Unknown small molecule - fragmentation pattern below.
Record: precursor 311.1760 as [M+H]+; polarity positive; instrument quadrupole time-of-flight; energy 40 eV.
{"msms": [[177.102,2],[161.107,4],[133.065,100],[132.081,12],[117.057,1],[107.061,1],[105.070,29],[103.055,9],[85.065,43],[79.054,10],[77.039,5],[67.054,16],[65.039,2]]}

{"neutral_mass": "310.1681", "diagnostic_ions": "77.039 = phenyl", "formula": "C19H22N2O2", "groups": "amide; benzene ring; pyridine", "smiles": "CCc1ccc(C(=O)N(CC2CCCO2)c2ccncc2)cc1", "name": "4-ethyl-N-[(oxolan-2-yl)methyl]-N-(pyridin-4-yl)benzamide"}
